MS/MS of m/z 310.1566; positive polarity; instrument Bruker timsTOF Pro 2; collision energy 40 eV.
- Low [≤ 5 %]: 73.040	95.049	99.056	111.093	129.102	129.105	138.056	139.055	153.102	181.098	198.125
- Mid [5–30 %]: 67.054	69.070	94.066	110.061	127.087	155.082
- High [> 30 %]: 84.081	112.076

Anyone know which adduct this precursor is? [M+H]+. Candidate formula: C15H20FN3O3. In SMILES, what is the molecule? NC(=O)C1CCN(C(=O)NCCOc2ccc(F)cc2)CC1. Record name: N1-[2-(4-fluorophenoxy)ethyl]piperidine-1,4-dicarboxamide.
